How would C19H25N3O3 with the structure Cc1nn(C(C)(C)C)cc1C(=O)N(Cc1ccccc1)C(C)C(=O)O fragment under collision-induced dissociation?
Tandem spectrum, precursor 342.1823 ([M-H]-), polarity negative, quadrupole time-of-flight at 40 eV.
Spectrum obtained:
#MZ	RA	Annotation
104.050	7.9	C7H6N-
108.033	14.1	C5H4N2O-
137.072	20.5
137.108	66.2	C8H13N2-
152.108	10.8	C9H14NO-
193.135	12.6	C11H17N2O-
201.103	12.8	C12H13N2O-
214.099	13.8	C12H12N3O-
241.134	9.5	C15H17N2O-
242.129	100.0	C14H16N3O-
257.166	17.7
270.161	34.4	C16H20N3O-
CCS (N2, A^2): 191.1
